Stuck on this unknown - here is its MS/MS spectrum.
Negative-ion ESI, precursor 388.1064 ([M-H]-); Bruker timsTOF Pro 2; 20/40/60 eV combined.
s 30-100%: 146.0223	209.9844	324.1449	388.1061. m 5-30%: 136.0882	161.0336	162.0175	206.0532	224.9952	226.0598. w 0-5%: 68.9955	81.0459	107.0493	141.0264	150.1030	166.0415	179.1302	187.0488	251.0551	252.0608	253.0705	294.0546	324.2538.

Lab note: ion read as [M-H]-, so M = 388.1064 + 1.0073 = 389.1137 Da.
Taking C15H18F3N5O2S from the 135 candidates at 10 ppm (+0.9 ppm error, RDBE 8).
Annotated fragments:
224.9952 C6H4F3N2O2S-, loss of C9H13N3
209.9844 C6H3F3NO2S-, loss of C9H14N4
146.0223 C6H3F3N-, loss of C9H14N4O2S
136.0882 C7H10N3-, loss of C8H7F3N2O2S
Give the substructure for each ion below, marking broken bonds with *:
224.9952 *N(*)S(=O)(=O)c1ccc(C(F)(F)F)nc1
209.9844 *S(=O)(=O)c1ccc(C(F)(F)F)nc1
146.0223 *c1ccc(C(F)(F)F)nc1
These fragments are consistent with 1-ethyl-2-(1H-imidazol-2-yl)-4-{[6-(trifluoromethyl)pyridin-3-yl]sulfonyl}piperazine, C15H18F3N5O2S (CCN1CCN(S(=O)(=O)c2ccc(C(F)(F)F)nc2)CC1c1ncc[nH]1).
